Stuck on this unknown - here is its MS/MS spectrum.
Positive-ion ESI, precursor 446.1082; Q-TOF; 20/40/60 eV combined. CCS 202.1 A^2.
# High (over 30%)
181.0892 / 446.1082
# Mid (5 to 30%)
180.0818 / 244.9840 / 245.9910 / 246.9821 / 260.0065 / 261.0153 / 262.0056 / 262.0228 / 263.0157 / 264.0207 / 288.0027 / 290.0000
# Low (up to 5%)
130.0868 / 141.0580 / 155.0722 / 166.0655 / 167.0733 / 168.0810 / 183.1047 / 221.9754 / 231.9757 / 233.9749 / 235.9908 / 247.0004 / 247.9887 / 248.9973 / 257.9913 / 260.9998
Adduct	[M+H]+
Neutral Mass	445.1001
Fragments	288.0027 C14H11BrNO+, 262.0228 C13H13BrN+, 260.0065 C13H11BrN+, 245.9910 C12H9BrN+, 183.1047 C13H13N+, 181.0892 C13H11N+, 180.0818 C13H10N+
Formula	C21H24BrN3O3
Rdbe	11
Groups	amide, methoxy, benzene ring, pyridine, piperazine, aryl bromide
Smiles	COCC(=O)N1CCN(C(=O)c2c(C)c(C3CC3)nc3ccc(Br)cc23)CC1
